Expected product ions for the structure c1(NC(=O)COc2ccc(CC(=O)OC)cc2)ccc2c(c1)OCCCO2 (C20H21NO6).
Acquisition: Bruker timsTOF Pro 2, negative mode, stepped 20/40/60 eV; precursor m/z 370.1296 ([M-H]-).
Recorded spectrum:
≤ 5 %:
77.0407 [C6H5-] 196.0763 [C13H10NO-] 282.1121 [C17H16NO3-]
5–30 %:
106.0419 [C7H6O-] 107.0511 [C7H7O-]
> 30 %:
105.0348 [C7H5O-] 165.0558 [C9H9O3-] 312.1249 [C18H18NO4-] 370.1299 [C20H20NO6-]
